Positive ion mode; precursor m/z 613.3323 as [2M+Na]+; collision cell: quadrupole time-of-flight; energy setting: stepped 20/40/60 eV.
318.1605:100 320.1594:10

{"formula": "C15H25N3OS", "rdbe": "5"}
